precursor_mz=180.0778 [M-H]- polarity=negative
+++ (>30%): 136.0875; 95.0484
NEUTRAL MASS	181.0851
CANDIDATE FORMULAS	C8H11N3O2 (-0.3 ppm)
FORMULA	C8H11N3O2
FRAGMENTS	136.0875 C7H10N3-; 95.0484 C4H5N3-
NEUTRAL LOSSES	CO2 (carbon dioxide) to 136.0875
GROUPS	carboxylic acid
SMILES	Cc1nc2n(n1)CC(C(=O)O)CC2
INSTRUMENT	Orbitrap ID-X
COLLISION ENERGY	NCE 30%
